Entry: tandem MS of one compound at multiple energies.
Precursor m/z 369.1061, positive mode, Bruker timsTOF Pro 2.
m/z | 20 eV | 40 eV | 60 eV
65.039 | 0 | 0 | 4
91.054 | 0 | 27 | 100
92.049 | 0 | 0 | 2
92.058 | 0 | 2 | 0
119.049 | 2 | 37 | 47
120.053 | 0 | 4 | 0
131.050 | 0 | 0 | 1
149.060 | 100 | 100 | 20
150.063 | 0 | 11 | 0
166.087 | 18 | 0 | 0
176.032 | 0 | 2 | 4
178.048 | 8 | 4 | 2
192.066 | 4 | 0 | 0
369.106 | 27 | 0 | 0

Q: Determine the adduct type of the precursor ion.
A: [M+H]+
Q: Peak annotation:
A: 119.049 C8H7O+; 91.054 C7H7+
Q: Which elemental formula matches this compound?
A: C17H15F3N2O4
Q: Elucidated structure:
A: c1(NC(=O)NCCc2ccc3c(c2)OCO3)ccc(OC(F)(F)F)cc1
